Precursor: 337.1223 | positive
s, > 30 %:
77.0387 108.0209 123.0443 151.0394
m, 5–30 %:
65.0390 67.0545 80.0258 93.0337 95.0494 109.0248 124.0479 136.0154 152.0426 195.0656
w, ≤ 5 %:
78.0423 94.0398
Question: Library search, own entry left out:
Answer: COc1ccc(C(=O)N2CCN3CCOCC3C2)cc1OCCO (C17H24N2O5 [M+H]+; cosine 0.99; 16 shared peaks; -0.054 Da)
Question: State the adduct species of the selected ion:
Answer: [M+H]+
Question: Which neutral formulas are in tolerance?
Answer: C16H20N2O4S (+1.9 ppm), C13H24ClF3O2S (+3.7 ppm), C10H23Cl2FN4O3 (+5.7 ppm), C9H23ClFN4O4P (+6.2 ppm); 78 CHNOPSFCl formulas within 10 ppm
Question: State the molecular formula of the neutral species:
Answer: C16H20N2O4S
Question: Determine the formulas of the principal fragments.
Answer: 151.0394 C8H7O3+; 123.0443 C7H7O2+; 77.0387 C6H5+
Question: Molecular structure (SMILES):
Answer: CCc1nc(NC(=O)c2ccc(OC)c(OCCO)c2)sc1C
Question: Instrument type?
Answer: Bruker timsTOF Pro 2
Question: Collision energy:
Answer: 60 eV
Question: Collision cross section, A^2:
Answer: 184.4
